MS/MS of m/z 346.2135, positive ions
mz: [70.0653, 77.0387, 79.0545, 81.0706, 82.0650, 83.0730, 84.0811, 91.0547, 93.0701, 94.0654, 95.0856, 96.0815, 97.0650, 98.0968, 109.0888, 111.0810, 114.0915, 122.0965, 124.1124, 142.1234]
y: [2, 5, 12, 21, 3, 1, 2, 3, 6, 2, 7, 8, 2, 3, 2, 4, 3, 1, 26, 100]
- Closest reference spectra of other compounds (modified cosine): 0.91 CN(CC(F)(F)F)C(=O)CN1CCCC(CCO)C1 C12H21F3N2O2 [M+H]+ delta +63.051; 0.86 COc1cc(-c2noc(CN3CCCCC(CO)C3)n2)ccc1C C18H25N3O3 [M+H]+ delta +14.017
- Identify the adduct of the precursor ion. [M+H]+
- Which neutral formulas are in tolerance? C14H30F3N3OS (+0.2 ppm), C19H27N3O3 (+2.8 ppm), C13H29F2N3O5 (-3.8 ppm), C16H29ClFN5 (-9.6 ppm); 27 CHNOPSFCl formulas within 10 ppm
- Which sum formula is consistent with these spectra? C19H27N3O3
- Which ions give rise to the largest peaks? 142.1234 C8H16NO+; 124.1124 C8H14N+; 81.0706 C6H9+
- Do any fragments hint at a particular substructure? 77.0387 = phenyl
- Which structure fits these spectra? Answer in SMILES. O=C(CN1CCCC(CCO)C1)Nc1ccccc1C(=O)NC1CC1
- Instrument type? Bruker timsTOF Pro 2
- Collision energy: 60 eV
- Collision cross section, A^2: 193.1
